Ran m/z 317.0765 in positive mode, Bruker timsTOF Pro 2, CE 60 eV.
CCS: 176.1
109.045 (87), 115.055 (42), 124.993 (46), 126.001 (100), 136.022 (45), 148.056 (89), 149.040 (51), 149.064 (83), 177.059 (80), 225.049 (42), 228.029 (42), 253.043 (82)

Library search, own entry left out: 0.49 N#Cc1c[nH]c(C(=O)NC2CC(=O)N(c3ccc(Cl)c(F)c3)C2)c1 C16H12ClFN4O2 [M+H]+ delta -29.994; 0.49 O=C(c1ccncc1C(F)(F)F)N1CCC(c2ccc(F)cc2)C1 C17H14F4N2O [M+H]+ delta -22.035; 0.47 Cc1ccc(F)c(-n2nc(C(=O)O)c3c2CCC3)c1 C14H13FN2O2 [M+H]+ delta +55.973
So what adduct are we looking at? [M+H]+
What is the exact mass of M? 316.0682
Formulas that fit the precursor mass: C16H13FN2O2S (+3.3 ppm), C10H15F3N2O4S (-3.9 ppm), C9H17ClN2O8 (+5.9 ppm), C11H11F3N6S (-8.2 ppm), C8H12ClF3N6O2 (+9.5 ppm); 76 CHNOPSFCl formulas within 10 ppm
Molecular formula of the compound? C16H13FN2O2S
Main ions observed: 253.043 C14H9N2OS+, 149.040 C9H6FO+, 109.045 C7H6F+
Is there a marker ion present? 109.045 = fluorobenzyl
Translate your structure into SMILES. COc1cccc(C=C(C)c2nc3sccc3c(=O)[nH]2)c1F
